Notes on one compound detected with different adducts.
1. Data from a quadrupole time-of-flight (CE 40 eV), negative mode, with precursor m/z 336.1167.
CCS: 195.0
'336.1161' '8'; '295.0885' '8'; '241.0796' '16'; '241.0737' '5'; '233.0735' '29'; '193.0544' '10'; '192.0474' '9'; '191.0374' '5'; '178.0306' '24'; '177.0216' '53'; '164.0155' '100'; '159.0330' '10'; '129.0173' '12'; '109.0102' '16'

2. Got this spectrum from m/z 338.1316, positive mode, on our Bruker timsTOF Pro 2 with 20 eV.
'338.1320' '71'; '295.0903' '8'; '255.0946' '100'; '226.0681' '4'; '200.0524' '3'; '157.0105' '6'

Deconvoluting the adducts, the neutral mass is 337.1240 from 336.1167 as [M-H]-, 337.1243 from 338.1316 as [M+H]+.
Formula	C16H17F2N3O3
Fragments	from the [M+H]+ precursor, 295.0903 C14H13F2N2O3+; 255.0946 C12H13F2N2O2+; 226.0681 C11H10F2NO2+; 157.0105 C7H3F2O2+
Smiles	Cc1cc(CN2CCN(C(=O)c3c(F)ccc(O)c3F)CC2)on1
